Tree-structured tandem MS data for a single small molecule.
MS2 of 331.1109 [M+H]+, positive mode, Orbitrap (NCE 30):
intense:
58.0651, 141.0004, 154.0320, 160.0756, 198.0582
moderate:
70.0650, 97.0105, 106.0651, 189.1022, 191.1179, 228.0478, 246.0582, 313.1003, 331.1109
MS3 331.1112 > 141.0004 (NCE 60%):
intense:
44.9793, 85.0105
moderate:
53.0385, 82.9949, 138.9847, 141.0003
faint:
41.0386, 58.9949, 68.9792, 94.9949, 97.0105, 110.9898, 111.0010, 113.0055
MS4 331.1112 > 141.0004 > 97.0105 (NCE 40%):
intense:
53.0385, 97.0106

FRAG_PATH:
C17H19N2O3S+ -(C11H14N2O)-> C6H5O2S+ -(CO2)-> C5H5S+
1. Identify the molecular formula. C17H18N2O3S
2. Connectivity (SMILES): CN(Cc1ccsc1C(=O)O)C1CCN(c2ccccc2)C1=O
